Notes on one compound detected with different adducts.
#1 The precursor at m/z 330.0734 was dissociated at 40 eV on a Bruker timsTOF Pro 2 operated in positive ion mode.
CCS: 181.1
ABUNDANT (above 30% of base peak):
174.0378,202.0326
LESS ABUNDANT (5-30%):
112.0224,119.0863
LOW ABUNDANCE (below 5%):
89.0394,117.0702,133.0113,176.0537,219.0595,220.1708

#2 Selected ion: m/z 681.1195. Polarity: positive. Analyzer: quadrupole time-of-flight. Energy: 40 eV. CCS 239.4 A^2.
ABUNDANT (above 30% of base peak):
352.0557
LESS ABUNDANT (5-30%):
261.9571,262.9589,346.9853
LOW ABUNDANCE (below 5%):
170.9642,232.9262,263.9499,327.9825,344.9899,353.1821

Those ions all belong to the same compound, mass 329.0661 from 330.0734 as [M+H]+, 329.0651 from 681.1195 as [2M+Na]+.
Formula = C16H15N3OS2
Fragments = from the [2M+Na]+ precursor, 352.0557 C16H15N3NaOS2+
Smiles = Cc1nc(-c2cccc(C(=O)NC(C)c3nccs3)c2)cs1
